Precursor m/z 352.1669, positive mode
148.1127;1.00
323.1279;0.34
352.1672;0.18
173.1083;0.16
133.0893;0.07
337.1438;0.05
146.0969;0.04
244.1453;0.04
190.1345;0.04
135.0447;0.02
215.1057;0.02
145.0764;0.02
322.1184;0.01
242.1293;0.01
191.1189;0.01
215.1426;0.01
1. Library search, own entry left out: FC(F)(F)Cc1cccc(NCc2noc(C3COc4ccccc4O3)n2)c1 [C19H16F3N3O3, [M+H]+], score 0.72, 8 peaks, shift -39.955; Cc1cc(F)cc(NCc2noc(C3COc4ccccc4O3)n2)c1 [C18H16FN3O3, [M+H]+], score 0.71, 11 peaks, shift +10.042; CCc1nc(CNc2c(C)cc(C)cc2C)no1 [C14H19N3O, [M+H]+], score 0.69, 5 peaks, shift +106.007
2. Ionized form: [M+H]+
3. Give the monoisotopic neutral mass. 351.1583
4. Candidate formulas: C19H26ClNO3 (-1.4 ppm), C14H23F2N3O5 (-2.7 ppm), C20H21N3O3 (+3.8 ppm), C15H30ClN3S2 (+7.6 ppm), C25H21NO (-7.7 ppm); 50 CHNOPSFCl formulas within 10 ppm
5. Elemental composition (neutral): C20H21N3O3
6. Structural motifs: aniline nitrogen; benzene ring
7. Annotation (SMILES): CCc1cccc(C)c1NCc1noc(C2COc3ccccc3O2)n1
8. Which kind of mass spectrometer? Bruker timsTOF Pro 2
9. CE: 20 eV
10. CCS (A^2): 182.0
